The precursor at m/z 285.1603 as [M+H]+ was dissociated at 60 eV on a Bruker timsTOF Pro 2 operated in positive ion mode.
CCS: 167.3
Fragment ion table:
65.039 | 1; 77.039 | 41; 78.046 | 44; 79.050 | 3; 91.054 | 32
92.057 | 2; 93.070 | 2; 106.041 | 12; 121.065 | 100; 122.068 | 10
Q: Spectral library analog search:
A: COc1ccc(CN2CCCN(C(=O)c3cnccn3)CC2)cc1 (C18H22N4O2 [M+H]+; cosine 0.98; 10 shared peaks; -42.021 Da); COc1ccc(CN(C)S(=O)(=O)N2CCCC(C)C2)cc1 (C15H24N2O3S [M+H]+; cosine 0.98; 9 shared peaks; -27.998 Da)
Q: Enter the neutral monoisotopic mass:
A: 284.1525
Q: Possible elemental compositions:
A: C8H22FN6O2P (+1.5 ppm), C17H20N2O2 (+1.9 ppm), C12H21ClN6 (+4.9 ppm); 23 CHNOPSFCl formulas within 10 ppm
Q: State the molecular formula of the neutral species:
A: C17H20N2O2
Q: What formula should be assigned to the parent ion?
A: C17H21N2O2+
Q: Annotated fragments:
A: 121.065 C8H9O+, 78.046 C6H6+, 77.039 C6H5+
Q: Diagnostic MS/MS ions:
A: 121.065 = methoxybenzyl, 91.054 = benzyl/tropylium, 77.039 = phenyl
Q: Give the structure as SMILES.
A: COc1ccc(CN(C)C(C(N)=O)c2ccccc2)cc1
